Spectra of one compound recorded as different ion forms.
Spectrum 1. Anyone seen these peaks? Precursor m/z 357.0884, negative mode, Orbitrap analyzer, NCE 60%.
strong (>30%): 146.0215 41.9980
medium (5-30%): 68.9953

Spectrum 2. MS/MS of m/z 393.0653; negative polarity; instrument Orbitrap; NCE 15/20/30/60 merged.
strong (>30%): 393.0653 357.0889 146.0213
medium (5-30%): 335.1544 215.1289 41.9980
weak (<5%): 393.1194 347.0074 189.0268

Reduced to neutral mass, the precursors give 358.0957 from 357.0884 as [M-H]-, 358.0959 from 393.0653 as [M+Cl]-.
formula	C16H17F3N2O2S
fragments	from the [M+Cl]- precursor, 357.0889 C16H16F3N2O2S-; 41.9980 CNO-
smiles	O=C(NCCC(CCO)c1cccs1)c1ccc(C(F)(F)F)nc1
